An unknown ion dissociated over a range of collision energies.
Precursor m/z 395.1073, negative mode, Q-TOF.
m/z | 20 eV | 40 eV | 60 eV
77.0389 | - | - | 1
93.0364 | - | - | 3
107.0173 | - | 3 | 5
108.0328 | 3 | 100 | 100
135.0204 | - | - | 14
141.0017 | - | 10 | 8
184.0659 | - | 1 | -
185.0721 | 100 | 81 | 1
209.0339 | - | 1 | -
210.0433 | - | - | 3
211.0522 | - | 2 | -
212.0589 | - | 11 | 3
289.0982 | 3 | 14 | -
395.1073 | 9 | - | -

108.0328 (C5H4N2O-) becomes the base peak at high energy, while 185.0721 (C11H9N2O-) holds that role at low energy.
Precursor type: [M-H]-
What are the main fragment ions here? 289.0982 C18H13N2O2-; 212.0589 C12H8N2O2-; 185.0721 C11H9N2O-; 135.0204 C6H3N2O2-; 108.0328 C5H4N2O-
Predicted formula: C21H20N2O4S
Assigned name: N-(5-phenoxypyridin-2-yl)-2-(propane-2-sulfonyl)benzamide
Compound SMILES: c1cc(NC(=O)c2ccccc2S(=O)(=O)C(C)C)ncc1Oc1ccccc1
